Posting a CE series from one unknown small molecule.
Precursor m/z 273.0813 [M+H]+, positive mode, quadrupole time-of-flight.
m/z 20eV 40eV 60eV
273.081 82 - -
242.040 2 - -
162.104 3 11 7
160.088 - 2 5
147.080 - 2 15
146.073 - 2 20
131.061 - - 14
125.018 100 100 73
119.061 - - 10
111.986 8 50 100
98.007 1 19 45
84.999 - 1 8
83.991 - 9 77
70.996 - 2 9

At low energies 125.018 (C5H5N2S+) dominates the spectrum; 111.986 (C4H2NOS+) does so at high energies.
Assign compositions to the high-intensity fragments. 162.104 C9H12N3+, 146.073 C8H8N3+, 131.061 C8H7N2+, 125.018 C5H5N2S+, 119.061 C7H7N2+, 111.986 C4H2NOS+, 83.991 C3H2NS+. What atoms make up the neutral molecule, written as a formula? C13H12N4OS. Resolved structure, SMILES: O=C(c1cscn1)N(C)c1nc2ccccc2n1C.
